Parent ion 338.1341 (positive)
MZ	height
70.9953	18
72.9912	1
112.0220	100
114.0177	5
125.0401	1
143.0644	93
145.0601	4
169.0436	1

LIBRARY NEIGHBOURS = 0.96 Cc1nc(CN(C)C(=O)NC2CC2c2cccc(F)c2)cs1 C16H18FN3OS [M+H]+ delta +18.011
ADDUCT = [M+H]+
CANDIDATE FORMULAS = C8H22ClF2N7OS (+1.5 ppm), C16H20FN3O2S (+2.4 ppm), C13H24ClF4NS (+4.2 ppm), C12H20FN3O7 (-5.1 ppm), C12H24Cl2F3N3 (-9.2 ppm); 59 CHNOPSFCl formulas within 10 ppm
FORMULA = C16H20FN3O2S
SMILES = c1(F)ccccc1OCC(C)NC(=O)N(C)Cc1csc(C)n1
INSTRUMENT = Bruker timsTOF Pro 2
COLLISION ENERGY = 20/40/60 eV combined
CCS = 175.1
